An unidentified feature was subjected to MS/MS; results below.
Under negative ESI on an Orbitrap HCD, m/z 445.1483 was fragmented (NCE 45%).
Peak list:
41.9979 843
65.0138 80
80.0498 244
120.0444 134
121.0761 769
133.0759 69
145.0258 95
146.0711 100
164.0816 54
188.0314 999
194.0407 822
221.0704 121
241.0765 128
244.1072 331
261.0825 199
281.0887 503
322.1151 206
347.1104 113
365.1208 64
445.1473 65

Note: [M-H]- assumed; M = 445.1483 + 1.0073 = 446.1556 Da.
formula_candidates=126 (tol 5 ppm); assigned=C22H21F3N4O3; error=-2.2 ppm; rdbe=13
Main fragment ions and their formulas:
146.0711 C8H8N3-, loss of C14H12F3NO3
145.0258 C7H4F3-, loss of C15H16N4O3
121.0761 C7H9N2-, loss of C15H11F3N2O3
120.0444 C7H6NO-, loss of C15H14F3N3O2
80.0498 C5H6N-, loss of C17H14F3N3O3
65.0138 C3HN2-, loss of C19H19F3N2O3
41.9979 CNO-, loss of C21H20F3N3O2; cyanate
Annotated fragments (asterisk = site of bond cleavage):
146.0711 *c1cc(C2CCN(*)CC2)[nH]n1
145.0258 *c1cccc(C(F)(F)F)c1
80.0498 *C1CCN(*)CC1
65.0138 *c1cc(*)[nH]n1
Conclusion: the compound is O=C(NCc1ccco1)c1cc(C2CCN(C(=O)c3cccc(C(F)(F)F)c3)CC2)[nH]n1, formula C22H21F3N4O3.
